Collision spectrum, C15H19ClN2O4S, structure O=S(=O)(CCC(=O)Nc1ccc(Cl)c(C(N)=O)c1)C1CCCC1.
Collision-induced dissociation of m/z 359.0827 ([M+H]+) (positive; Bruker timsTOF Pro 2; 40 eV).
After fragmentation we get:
67.0542 <4>; 74.9900 <16>; 99.0268 <5>; 102.9851 <100>; 117.0374 <12>; 120.9959 <59>; 128.0265 <16>; 153.0341 <4>; 154.0064 <8>; 171.0325 <32>; 180.0212 <5>; 183.9613 <4>; 207.0320 <7>; 208.0168 <81>; 342.0566 <14>
Ion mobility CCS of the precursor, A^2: 176.9
